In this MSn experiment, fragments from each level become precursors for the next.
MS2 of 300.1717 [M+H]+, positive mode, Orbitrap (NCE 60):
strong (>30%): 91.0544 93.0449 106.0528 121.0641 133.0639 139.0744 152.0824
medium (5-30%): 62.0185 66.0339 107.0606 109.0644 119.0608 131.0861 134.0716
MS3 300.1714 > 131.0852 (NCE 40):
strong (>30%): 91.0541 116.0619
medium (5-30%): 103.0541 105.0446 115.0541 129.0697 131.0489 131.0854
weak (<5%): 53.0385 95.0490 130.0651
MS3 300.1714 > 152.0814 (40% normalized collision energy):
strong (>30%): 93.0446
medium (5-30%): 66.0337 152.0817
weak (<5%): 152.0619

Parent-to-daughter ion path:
C17H22N3O2+ -(C7H11N3O2)-> C10H11+
C17H22N3O2+ -(C10H12O)-> C7H10N3O+
FORMULA: C17H21N3O2
SMILES: COCc1cc(N2CCC(c3ccccc3OC)C2)ncn1
